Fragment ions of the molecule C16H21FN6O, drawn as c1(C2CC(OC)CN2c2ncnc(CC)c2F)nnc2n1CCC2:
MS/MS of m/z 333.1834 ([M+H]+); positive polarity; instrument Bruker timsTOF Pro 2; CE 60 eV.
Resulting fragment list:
```
192.094=83
177.070=100
165.082=7
150.059=7
145.077=6
110.072=11
```
